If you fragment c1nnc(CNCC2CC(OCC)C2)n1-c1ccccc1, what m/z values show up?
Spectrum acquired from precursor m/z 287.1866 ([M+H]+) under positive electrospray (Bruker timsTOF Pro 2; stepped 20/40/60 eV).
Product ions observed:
strong (>30%): 146.0717
medium (5-30%): 77.0389 96.0812 98.0966 142.1231
weak (<5%): 83.0495 91.0546 104.0499 287.1864
